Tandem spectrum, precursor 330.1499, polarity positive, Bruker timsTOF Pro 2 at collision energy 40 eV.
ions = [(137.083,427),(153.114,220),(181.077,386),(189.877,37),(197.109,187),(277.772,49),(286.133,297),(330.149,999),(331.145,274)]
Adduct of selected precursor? [M+H]+. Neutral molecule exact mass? 329.1423. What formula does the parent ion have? C15H20N7S+. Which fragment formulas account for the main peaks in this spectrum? 153.114 C7H13N4+, 137.083 C6H9N4+. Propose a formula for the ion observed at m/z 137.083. C6H9N4+. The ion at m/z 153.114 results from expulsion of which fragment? C8H7N3S. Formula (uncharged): C15H19N7S. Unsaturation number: 10. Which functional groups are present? aniline nitrogen, piperidine, thiophene, pyrimidine. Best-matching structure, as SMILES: Cc1csc2ncnc(N3CCC(c4nc(=N)n(C)[nH]4)CC3)c12. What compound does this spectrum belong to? 2-methyl-5-(1-{5-methylthieno[2,3-d]pyrimidin-4-yl}piperidin-4-yl)-2,3-dihydro-1H-1,2,4-triazol-3-imine.
